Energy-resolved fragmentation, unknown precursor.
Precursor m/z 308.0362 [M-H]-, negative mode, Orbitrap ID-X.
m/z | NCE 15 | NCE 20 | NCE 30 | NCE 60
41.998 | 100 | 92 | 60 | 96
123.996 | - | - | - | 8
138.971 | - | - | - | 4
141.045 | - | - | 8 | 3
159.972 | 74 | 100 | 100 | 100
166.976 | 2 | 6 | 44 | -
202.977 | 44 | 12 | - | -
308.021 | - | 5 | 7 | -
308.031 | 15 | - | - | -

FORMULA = C14H13Cl2N3O
SMILES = O=C(NCCc1ccncc1)Nc1ccc(Cl)c(Cl)c1
NAME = N-(3,4-dichlorophenyl)-N'-[2-(4-pyridinyl)ethyl]urea
